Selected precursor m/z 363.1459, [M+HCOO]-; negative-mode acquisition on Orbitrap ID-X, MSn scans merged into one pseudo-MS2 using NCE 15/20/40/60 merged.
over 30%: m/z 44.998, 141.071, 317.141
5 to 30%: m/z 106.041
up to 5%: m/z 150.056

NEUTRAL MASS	318.1481
CANDIDATE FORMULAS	C13H25F3O3S (+0.1 ppm), C19H18N4O (-1.1 ppm), C9H24F2N6S2 (+1.6 ppm), C16H27FOS2 (-3.3 ppm), C8H20F2N6O5 (+4.3 ppm); 21 CHNOPSFCl formulas within 5 ppm
FORMULA	C19H18N4O
NEUTRAL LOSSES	CH2O2 (formic acid from the adduct) to 317.141
SMILES	C(=O)(Cc1cccc2ccccc12)NCCn1ccn2nccc12
